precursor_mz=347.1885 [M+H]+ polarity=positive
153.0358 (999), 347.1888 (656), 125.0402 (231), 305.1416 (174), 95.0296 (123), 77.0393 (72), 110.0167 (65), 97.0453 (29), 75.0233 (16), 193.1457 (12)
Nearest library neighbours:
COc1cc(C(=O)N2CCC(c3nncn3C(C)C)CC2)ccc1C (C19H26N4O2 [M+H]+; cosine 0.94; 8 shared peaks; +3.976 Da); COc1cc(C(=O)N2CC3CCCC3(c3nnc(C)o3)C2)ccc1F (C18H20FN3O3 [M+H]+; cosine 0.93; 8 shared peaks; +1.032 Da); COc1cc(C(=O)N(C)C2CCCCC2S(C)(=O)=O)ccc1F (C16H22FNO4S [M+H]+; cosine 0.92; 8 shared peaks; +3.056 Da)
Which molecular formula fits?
C18H23FN4O2
What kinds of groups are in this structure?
amide, methoxy, benzene ring, piperidine, aryl fluoride
Resolved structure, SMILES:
COc1cc(C(=O)N2CCC(c3nncn3C(C)C)CC2)ccc1F
Which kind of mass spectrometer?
Bruker timsTOF Pro 2
Which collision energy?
20/40/60 eV combined
CCS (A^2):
183.1
